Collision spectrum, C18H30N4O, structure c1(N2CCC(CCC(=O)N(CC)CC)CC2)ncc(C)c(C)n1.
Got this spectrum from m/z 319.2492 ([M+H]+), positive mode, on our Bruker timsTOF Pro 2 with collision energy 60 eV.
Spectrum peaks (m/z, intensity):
74.097 (Intensität 3) "C4H12N+"
80.050 (Intensität 17) "C5H6N+"
94.065 (Intensität 11) "C6H8N+"
100.076 (Intensität 3) "C5H10NO+"
107.061 (Intensität 44) "C6H7N2+"
109.077 (Intensität 5) "C6H9N2+"
124.088 (Intensität 12) "C6H10N3+"
125.072 (Intensität 4)
134.072 (Intensität 3) "C7H8N3+"
136.088 (Intensität 100) "C7H10N3+"
148.088 (Intensität 6) "C8H10N3+"
150.103 (Intensität 14) "C8H12N3+"
162.104 (Intensität 26) "C9H12N3+"
174.103 (Intensität 4) "C10H12N3+"
186.103 (Intensität 3) "C11H12N3+"
188.120 (Intensität 7) "C11H14N3+"
200.119 (Intensität 5) "C12H14N3+"
202.135 (Intensität 5) "C12H16N3+"
Ion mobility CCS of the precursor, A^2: 177.1
